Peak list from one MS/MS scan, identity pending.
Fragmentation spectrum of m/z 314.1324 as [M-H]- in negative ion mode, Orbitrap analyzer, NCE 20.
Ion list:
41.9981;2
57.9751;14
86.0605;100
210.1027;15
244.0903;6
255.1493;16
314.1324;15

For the [M-H]- case the neutral comes to 314.1324 + 1.0073 = 315.1397 Da.
Mass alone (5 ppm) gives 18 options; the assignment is C17H21N3OS, error -2.7 ppm, RDBE 9.
Fragment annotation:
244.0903 C13H14N3S-, loss of C4H6O
86.0605 C4H8NO-, loss of C13H12N2S
57.9751 CNS-, loss of C16H20N2O
Record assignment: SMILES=CCCC(=O)NC(=S)Nc1ccc(C2(C#N)CCCC2)cc1; formula=C17H21N3OS
